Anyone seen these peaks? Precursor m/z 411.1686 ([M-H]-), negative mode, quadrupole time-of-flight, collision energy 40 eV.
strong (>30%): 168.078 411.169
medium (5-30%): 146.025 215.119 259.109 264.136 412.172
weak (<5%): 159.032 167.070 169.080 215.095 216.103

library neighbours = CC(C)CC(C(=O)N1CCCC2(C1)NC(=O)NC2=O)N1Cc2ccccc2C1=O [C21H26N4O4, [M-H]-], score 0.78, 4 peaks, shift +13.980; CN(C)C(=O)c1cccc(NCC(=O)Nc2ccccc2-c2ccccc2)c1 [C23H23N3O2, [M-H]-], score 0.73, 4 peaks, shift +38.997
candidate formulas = C21H24N4O5 (+2.9 ppm), C21H24F4N2O2 (-3.7 ppm), C10H25F4N8O3P (+8.6 ppm); 135 CHNOPSFCl formulas within 10 ppm
formula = C21H24N4O5
smiles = CC(C)CC(C(=O)N1CCC2(CC1)NC(=O)NC2=O)N1C(=O)c2ccccc2C1=O
